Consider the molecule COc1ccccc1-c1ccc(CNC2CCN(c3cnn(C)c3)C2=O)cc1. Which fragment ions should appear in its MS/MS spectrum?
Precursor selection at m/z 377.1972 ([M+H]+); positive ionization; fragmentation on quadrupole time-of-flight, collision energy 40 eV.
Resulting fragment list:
abundant: 197.0970 [C14H13O+] | less abundant: 181.0653 [C13H9O+] 182.0729
Ion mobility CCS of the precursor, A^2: 205.8
